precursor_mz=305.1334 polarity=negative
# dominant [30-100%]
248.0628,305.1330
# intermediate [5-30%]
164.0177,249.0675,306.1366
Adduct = [M-H]-
Candidate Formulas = C16H22N2O2S (+1.6 ppm), C13H20F6O (-3.8 ppm), C9H19FN8OS (+6.6 ppm); 33 CHNOPSFCl formulas within 10 ppm
Formula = C16H22N2O2S
Fragments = 248.0628 C12H12N2O2S-, 164.0177 C8H6NOS-
Smiles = Cc1cc(SC(C)(C)C)ccc1NC(=O)C1CCC(=O)N1
Instrument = Bruker timsTOF Pro 2
Collision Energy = 20 eV
Ccs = 181.2
